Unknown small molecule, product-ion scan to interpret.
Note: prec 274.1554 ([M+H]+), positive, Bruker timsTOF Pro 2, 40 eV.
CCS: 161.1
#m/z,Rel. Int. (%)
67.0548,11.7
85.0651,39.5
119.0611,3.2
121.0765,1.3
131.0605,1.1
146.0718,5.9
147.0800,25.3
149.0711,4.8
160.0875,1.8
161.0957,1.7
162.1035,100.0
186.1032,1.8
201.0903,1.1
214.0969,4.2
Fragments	214.0969 C12H12N3O+, 162.1035 C9H12N3+, 146.0718 C8H8N3+, 119.0611 C7H7N2+, 85.0651 C5H9O+, 67.0548 C5H7+
Formula	C15H19N3O2
Rdbe	8
Smiles	CC1CCC(C(=O)N(C)c2nc3ccccc3n2C)O1
